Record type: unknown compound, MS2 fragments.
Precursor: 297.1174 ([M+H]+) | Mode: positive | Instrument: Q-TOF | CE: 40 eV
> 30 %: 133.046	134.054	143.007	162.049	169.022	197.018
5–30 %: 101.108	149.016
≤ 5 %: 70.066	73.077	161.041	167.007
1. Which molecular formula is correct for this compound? C15H18ClFN2O
2. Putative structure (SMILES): CN(C(=O)C1CC1c1c(F)cccc1Cl)C1CCNC1
